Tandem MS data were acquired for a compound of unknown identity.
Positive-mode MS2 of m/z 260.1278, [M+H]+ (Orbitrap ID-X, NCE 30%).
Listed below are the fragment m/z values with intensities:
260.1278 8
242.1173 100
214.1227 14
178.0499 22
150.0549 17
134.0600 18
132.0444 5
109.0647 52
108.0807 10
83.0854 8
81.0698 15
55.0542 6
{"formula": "C15H17NO3", "smiles": "Cc1ccc(NC(=O)C2C3CCCC32)cc1C(=O)O"}
